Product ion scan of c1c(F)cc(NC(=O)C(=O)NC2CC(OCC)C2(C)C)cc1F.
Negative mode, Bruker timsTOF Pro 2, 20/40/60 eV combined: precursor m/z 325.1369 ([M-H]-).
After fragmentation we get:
m/z,norm. int. [%],Annotation
88.0195,9,C6H2N-
108.0264,10,
128.0318,100,C6H4F2N-
325.1371,41,C16H19F2N2O3-
Ion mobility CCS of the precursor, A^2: 183.6
